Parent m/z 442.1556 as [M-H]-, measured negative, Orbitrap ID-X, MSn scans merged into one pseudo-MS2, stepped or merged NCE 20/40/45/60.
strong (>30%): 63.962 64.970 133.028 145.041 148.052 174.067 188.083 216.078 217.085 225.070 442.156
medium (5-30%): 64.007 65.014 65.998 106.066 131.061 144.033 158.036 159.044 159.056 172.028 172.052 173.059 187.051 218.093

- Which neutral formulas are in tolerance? C21H25N5O4S (+0.3 ppm), C19H27F2N5OS2 (+0.8 ppm), C15H28Cl2FN7O3 (+3.2 ppm), C13H30Cl2F3N7S (+3.7 ppm); 100 CHNOPSFCl formulas within 5 ppm
- What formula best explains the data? C21H25N5O4S
- Which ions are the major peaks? 225.070 C10H13N2O2S-, 217.085 C11H11N3O2-, 216.078 C11H10N3O2-, 188.083 C10H10N3O-, 174.067 C9H8N3O-, 145.041 C8H5N2O-, 64.970 HO2S-, 63.962 O2S-
- Which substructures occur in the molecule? amide; aniline nitrogen; sulfonamide; benzene ring; piperazine; furan; pyrazole
- Name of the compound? N,N-DIMETHYL-5-{5-METHYL-4-[(4-PHENYLPIPERAZIN-1-YL)SULFONYL]FURAN-2-YL}-1H-PYRAZOLE-4-CARBOXAMIDE
- SMILES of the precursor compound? Cc1oc(-c2[nH]ncc2C(=O)N(C)C)cc1S(=O)(=O)N1CCN(c2ccccc2)CC1
